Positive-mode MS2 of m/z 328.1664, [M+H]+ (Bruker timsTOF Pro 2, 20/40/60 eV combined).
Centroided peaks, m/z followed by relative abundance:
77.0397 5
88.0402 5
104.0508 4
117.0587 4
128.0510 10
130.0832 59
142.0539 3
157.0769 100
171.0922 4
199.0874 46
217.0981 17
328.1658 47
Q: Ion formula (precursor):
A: C18H22N3O3+
Q: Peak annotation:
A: 217.0981 C12H13N2O2+, 199.0874 C12H11N2O+, 157.0769 C10H9N2+, 128.0510 C9H6N+, 88.0402 C3H6NO2+
Q: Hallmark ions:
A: 77.0397 = phenyl
Q: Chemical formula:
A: C18H21N3O3
Q: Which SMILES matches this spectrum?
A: O=C(O)CN(C(=O)CCc1cnn(-c2ccccc2)c1)C1CCC1
